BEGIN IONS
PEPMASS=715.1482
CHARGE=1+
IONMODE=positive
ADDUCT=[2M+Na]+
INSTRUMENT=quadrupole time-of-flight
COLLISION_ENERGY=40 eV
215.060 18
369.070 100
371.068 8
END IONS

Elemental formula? C17H15FN2O3S. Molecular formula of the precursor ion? C34H30F2N4NaO6S2+.
